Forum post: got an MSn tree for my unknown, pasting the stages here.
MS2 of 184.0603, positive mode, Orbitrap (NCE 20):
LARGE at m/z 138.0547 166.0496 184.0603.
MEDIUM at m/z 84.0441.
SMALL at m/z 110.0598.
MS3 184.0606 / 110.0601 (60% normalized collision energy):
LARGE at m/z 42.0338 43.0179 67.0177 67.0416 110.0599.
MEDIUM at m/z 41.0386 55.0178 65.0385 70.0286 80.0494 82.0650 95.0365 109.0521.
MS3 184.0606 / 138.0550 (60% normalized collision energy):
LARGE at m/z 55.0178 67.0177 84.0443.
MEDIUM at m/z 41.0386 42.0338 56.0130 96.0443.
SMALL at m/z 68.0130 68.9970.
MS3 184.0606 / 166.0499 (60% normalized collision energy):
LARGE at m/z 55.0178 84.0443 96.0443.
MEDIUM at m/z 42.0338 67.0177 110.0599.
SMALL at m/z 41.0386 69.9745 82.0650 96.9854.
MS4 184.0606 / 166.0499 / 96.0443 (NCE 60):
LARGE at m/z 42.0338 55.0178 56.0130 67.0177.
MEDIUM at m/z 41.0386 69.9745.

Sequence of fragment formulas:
C8H10NO4+, minus C2H2O3 gives C6H8NO+
C8H10NO4+, minus CH2O2 gives C7H8NO2+
C8H10NO4+, minus H2O gives C8H8NO3+, minus C3H2O2 gives C5H6NO+
adduct: [M+H]+
formula: C8H9NO4
smiles: Cc1cc(O)cc(=O)n1CC(=O)O
